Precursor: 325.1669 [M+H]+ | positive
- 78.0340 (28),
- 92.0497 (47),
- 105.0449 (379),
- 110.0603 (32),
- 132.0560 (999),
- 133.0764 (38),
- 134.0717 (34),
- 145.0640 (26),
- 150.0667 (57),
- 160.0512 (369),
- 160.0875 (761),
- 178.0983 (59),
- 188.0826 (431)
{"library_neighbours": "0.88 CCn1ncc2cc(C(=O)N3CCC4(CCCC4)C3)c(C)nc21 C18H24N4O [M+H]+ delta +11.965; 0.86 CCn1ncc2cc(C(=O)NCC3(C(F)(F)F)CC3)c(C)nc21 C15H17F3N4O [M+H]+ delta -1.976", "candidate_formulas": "C13H23F3N4S (+0.2 ppm), C16H25N2O3P (-2.0 ppm), C18H20N4O2 (+3.1 ppm), C14H25FO7 (+3.7 ppm), C12H22F2N4O4 (-4.0 ppm); 17 CHNOPSFCl formulas within 5 ppm", "formula": "C18H20N4O2", "fragments": "188.0826 C10H10N3O+, 160.0875 C9H10N3+, 160.0512 C8H6N3O+, 132.0560 C7H6N3+, 92.0497 C6H6N+", "smiles": "CCOc1cccc(NC(=O)c2cc3cnn(CC)c3nc2C)c1", "instrument": "Orbitrap ID-X", "collision_energy": "NCE 60"}
